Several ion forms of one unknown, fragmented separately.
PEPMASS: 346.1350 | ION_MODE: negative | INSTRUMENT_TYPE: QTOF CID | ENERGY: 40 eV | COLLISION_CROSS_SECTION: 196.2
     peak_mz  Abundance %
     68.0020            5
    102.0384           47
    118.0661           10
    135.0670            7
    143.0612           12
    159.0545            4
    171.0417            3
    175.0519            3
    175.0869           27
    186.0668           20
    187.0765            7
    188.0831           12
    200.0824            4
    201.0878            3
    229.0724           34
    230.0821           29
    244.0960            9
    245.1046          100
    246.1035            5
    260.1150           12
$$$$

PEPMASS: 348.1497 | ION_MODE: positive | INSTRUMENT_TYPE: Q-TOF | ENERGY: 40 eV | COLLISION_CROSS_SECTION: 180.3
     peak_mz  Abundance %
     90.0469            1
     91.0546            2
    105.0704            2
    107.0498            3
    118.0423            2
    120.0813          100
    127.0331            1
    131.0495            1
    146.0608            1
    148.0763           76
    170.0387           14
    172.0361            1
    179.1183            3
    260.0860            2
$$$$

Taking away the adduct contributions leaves 347.1423 from 346.1350 as [M-H]-; 347.1424 from 348.1497 as [M+H]+.
Q: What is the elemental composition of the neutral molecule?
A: C16H21N5O2S
Q: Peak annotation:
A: from the [M+H]+ precursor, 179.1183 C10H15N2O+; 170.0387 C6H8N3OS+; 148.0763 C9H10NO+; 120.0813 C8H10N+
Q: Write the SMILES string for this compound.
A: C(C)(C)c1nnc(NC(=O)N(C)Cc2ccc(C(=O)NC)cc2)s1
